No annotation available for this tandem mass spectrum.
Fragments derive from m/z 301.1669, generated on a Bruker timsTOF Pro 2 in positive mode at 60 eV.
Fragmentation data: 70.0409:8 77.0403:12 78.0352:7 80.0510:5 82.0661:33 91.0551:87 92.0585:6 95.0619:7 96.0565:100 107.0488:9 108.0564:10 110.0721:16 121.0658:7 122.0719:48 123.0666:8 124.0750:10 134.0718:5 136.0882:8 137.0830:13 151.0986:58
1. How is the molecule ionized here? [M+H]+
2. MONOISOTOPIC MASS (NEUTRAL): 300.1586
3. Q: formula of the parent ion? C16H21N4O2+
4. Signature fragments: 77.0403 = phenyl
5. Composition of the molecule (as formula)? C16H20N4O2
6. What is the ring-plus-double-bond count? 9
7. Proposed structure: C1CN(C(=O)COc2ccc(C)cc2)CCC1c1nnc[nH]1
8. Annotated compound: 2-(4-methylphenoxy)-1-[4-(4H-1,2,4-triazol-3-yl)piperidin-1-yl]ethan-1-one
